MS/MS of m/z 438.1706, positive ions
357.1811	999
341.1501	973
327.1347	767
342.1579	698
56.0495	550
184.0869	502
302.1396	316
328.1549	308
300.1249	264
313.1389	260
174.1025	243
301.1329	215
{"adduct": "[M+H]+", "candidate_formulas": "C21H23N7O2S (-0.2 ppm), C26H25F2NOS (+1.9 ppm), C15H26Cl2FN9O (+2.7 ppm), C19H30Cl2FN3O3 (-3.4 ppm); 94 CHNOPSFCl formulas within 5 ppm", "formula": "C21H23N7O2S", "fragments": "357.1811 C21H21N6+, 342.1579 C20H18N6+, 341.1501 C20H17N6+, 184.0869 C11H10N3+, 174.1025 C10H12N3+", "class": "Organic nitrogen compounds > Organonitrogen compounds > Amines", "smiles": "Cc1ccc(Nc2nccc(N(C)c3ccc4c(C)n(C)nc4c3)n2)cc1S(N)(=O)=O", "name": "Pazopanib", "instrument": "Orbitrap ID-X", "collision_energy": "60% (normalized)"}
